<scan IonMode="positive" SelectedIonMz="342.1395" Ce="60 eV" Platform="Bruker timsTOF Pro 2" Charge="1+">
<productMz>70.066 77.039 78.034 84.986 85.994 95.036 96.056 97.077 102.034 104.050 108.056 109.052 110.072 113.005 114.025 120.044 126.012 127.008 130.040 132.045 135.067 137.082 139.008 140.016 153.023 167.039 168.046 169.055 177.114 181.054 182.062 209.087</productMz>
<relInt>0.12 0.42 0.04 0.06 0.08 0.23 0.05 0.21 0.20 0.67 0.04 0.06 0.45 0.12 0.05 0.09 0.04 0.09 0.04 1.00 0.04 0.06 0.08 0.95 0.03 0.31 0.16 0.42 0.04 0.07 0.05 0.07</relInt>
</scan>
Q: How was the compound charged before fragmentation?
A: [M+H]+
Q: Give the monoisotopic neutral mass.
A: 341.1310
Q: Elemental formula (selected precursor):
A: C17H20N5OS+
Q: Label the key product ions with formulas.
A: 132.045 C8H6NO+, 110.072 C5H8N3+, 104.050 C7H6N+
Q: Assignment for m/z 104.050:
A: C7H6N+
Q: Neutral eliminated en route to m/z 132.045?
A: C9H14N4S
Q: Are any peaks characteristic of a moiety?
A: 77.039 = phenyl; 70.066 = pyrrolinium (proline/pyrrolidine immonium)
Q: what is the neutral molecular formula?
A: C17H19N5OS
Q: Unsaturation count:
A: 11
Q: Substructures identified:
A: aniline nitrogen, thioether, benzene ring, pyrrolidine
Q: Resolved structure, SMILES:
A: c1ccc2oc(CSc3nnc(N4CCCC4)n3C3CC3)nc2c1
